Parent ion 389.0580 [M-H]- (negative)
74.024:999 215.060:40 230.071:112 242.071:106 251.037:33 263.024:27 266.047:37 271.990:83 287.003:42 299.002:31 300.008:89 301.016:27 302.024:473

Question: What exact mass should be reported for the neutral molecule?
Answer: 390.0650
Question: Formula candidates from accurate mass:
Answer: C18H16Cl2N4O2 (+0.6 ppm), C12H13F3N8S2 (-1.0 ppm), C11H16Cl2N10S (-1.1 ppm), C12H17ClF6O5 (-4.1 ppm), C13H24ClO7PS (-4.1 ppm); 107 CHNOPSFCl formulas within 5 ppm
Question: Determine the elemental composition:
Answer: C18H16Cl2N4O2
Question: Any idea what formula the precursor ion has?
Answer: C18H15Cl2N4O2-
Question: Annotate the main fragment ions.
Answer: 302.024 C15H10Cl2N3-, 251.037 C15H8ClN2-, 74.024 C2H4NO2-
Question: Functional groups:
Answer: amide, alcohol, benzene ring, pyridine, indole, aryl chloride
Question: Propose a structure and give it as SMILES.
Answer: Nc1ccc(-c2cc(Cl)c(Cl)c3[nH]c4c(c23)CN(C(=O)CO)CC4)cn1
Question: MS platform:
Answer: Orbitrap ID-X
Question: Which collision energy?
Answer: NCE 60
